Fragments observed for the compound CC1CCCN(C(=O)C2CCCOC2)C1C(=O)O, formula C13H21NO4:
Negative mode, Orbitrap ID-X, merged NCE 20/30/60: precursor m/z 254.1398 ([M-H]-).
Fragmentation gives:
254.139,100[C13H20NO4-]  210.149,5[C12H20NO2-]  180.139,84[C11H18NO-]  154.123,2[C9H16NO-]  142.087,53[C7H12NO2-]  55.019,5[C3H3O-]
